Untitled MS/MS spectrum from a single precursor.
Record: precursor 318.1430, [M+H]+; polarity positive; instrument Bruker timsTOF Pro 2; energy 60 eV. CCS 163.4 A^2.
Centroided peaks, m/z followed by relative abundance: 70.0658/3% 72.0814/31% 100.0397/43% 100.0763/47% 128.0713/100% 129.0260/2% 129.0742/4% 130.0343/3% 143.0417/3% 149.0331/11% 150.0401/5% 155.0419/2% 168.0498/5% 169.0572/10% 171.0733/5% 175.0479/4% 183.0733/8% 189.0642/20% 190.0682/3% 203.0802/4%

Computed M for [M+H]+: 318.1430 - 1.0073 = 317.1357
Elemental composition C14H18F3N3O2 (+1.9 ppm, RDBE 6), picked from 39 formulas within 10 ppm.
MS2 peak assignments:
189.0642 C8H8F3N2+, loss of C6H11NO2
169.0572 C8H7F2N2+, loss of C6H12FNO2
149.0331 C5H4F3N2+, loss of C9H15NO2
128.0713 C6H10NO2+, loss of C8H9F3N2
100.0763 C5H10NO+, loss of C9H9F3N2O
100.0397 C4H6NO2+, loss of C10H13F3N2
72.0814 C4H10N+, loss of C10H9F3N2O2
Result: 3-[methyl({[2-(trifluoromethyl)-5H,6H,7H,8H-imidazo[1,2-a]pyridin-6-yl]methyl})amino]oxolan-2-one | C14H18F3N3O2 | CN(CC1CCc2nc(C(F)(F)F)cn2C1)C1CCOC1=O
